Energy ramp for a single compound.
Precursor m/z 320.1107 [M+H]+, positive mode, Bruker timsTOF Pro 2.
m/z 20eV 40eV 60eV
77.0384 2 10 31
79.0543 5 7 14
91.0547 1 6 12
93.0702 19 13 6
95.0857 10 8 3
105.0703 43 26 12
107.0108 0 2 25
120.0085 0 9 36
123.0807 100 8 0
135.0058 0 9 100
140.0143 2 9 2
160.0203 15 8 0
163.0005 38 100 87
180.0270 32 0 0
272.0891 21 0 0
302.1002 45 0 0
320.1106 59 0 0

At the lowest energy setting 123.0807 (C8H11O+) is the base peak; at the highest, 135.0058 (C5H2F3O+) is.
fragments: 302.1002 C14H15F3NO3+, 272.0891 C13H13F3NO2+, 180.0270 C6H5F3NO2+, 163.0005 C6H2F3O2+, 160.0203 C6H4F2NO2+, 135.0058 C5H2F3O+, 123.0807 C8H11O+, 120.0085 C6H2NO2+
formula: C14H16F3NO4
name: N-[(1R,3R)-3-hydroxy-7-oxaspiro[3.5]nonan-1-yl]-2-(trifluoromethyl)furan-3-carboxamide
smiles: O=C(NC1CC(O)C12CCOCC2)c1ccoc1C(F)(F)F
